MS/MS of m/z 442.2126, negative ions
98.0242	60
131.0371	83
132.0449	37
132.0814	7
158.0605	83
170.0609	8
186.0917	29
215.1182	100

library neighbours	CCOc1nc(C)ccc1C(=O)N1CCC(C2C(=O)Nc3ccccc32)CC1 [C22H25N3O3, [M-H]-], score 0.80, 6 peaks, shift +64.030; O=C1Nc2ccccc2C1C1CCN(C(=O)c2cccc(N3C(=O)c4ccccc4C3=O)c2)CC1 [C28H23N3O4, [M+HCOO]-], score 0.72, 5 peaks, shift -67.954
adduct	[M-H]-
candidate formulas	C16H31F2N5O7 (+1.6 ppm), C25H31F2N3S (-1.8 ppm), C27H29N3O3 (-2.3 ppm), C16H31F6N3O4 (-4.5 ppm); 61 CHNOPSFCl formulas within 5 ppm
formula	C27H29N3O3
smiles	O=C1Nc2ccccc2C1C1CCN(C(=O)C2CC(=O)N(c3ccc4c(c3)CCC4)C2)CC1
instrument	Orbitrap ID-X
collision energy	NCE 60%
